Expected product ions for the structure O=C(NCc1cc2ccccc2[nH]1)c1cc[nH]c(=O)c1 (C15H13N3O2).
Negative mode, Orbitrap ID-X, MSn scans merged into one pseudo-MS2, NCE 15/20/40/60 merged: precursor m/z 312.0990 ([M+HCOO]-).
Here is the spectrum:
+++ > 30 % at m/z 137.035; 266.093; 41.998.
++ 5–30 % at m/z 94.030.
